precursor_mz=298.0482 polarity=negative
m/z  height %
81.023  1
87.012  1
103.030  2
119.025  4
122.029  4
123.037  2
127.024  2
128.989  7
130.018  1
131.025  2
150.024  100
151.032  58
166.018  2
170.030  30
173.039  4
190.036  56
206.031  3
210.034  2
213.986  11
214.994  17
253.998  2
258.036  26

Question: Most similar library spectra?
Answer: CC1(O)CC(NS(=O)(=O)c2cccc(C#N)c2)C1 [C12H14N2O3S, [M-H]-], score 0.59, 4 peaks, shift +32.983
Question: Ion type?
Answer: [M-H]-
Question: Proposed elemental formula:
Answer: C9H12F3N3O3S
Question: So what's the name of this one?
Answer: 4-(dimethylsulfamoyl)-N-(2,2,2-trifluoroethyl)-1H-pyrrole-2-carboxamide
Question: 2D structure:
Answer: CN(C)S(=O)(=O)c1c[nH]c(C(=O)NCC(F)(F)F)c1
Question: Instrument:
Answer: Bruker timsTOF Pro 2
Question: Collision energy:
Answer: 40 eV
Question: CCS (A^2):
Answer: 159.9
